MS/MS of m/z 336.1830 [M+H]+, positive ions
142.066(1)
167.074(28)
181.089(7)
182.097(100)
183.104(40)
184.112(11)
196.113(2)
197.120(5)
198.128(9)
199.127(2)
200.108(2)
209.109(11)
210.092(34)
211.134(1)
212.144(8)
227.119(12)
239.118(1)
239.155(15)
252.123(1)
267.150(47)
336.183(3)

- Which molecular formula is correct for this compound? C19H21N5O
- Precursor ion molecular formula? C19H22N5O+
- Main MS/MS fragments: 267.150 C17H19N2O+, 183.104 C13H13N+, 182.097 C13H12N+
- Which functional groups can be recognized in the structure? amide; benzene ring; pyridine
- What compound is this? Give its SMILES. Cc1ccc2nc(C3CC3)cc(C(=O)NC(C)Cn3cncn3)c2c1
- Name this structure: 2-cyclopropyl-6-methyl-N-[1-(1H-1,2,4-triazol-1-yl)propan-2-yl]quinoline-4-carboxamide
- Instrument: Bruker timsTOF Pro 2
- CE: 40 eV
- CCS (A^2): 184.5
